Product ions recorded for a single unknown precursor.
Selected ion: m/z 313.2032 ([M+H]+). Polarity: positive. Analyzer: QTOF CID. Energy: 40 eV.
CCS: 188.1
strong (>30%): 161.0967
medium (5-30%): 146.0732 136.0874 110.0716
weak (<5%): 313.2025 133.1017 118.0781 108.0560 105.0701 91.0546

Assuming [M+H]+, subtracting the adduct gives 313.2032 - 1.0073 = 312.1959 Da for the neutral.
Neutral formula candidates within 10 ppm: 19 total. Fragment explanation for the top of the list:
C15H25FN4O2 -0.7 ppm, 100%
C16H29N2O2P -2.4 ppm, 76%
C18H24N4O +2.9 ppm, 100%
C8H22F2N10O +4.2 ppm, 73%
C15H28N4OS -7.9 ppm, 100%
Result: C18H24N4O (+2.9 ppm, RDBE 9). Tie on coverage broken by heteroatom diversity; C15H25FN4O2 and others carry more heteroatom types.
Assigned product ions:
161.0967 C11H13O+, loss of C7H12N4
136.0874 C7H10N3+, loss of C11H15NO
133.1017 C10H13+, loss of C8H12N4O
118.0781 C9H10+, loss of C9H15N4O
110.0716 C5H8N3+, loss of C13H17NO
Annotation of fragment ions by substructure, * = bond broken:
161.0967 *C(=O)c1ccc(C(C)(C)C)cc1
136.0874 *C(C)c1nnc2n1CCC2
133.1017 *c1ccc(C(C)(C)C)cc1
110.0716 *c1nnc2n1CCC2
Pretty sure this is CC(NC(=O)c1ccc(C(C)(C)C)cc1)c1nnc2n1CCC2 - formula checks out as C18H24N4O.
